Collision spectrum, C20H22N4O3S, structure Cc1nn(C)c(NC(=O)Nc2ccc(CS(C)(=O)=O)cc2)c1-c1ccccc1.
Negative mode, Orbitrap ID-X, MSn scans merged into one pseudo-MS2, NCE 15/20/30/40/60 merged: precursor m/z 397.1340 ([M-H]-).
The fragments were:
mass | Relative | assignment
---: | ---: | ---:
41.9984 | 56 | CNO-
47.9674 | 296 | OS-
63.9623 | 462 | O2S-
78.9855 | 1000 | CH3O2S-
121.0534 | 151 | C7H7NO-
131.0377 | 64 | C8H5NO-
170.0724 | 264 | C10H8N3-
171.0803 | 644 | 
186.1036 | 658 | C11H12N3-
194.9995 | 558 | C8H5NO3S-
210.0229 | 798 | C9H8NO3S-
397.1359 | 69 | C20H21N4O3S-
